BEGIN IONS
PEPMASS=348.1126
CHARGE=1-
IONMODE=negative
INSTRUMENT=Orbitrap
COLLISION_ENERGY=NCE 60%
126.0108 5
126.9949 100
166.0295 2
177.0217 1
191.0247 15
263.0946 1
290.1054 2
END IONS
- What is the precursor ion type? [M-H]-
- Formula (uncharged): C17H20ClN3O3
- Contained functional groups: amide; benzene ring; pyrazole; aryl chloride
- Annotated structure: O=C(COc1ccc(Cl)cc1)Nc1cnn(CC2CCOCC2)c1
